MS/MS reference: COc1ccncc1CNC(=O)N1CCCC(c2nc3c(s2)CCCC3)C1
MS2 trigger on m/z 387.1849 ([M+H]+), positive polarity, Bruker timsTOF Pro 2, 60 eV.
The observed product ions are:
strong (>30%): 92.0498 122.0604 152.0533 165.0666 166.0690 178.0689 179.0761 194.1002 206.1002 249.1061
medium (5-30%): 123.0680 154.0685 191.0758 192.0842 193.0916 204.0850
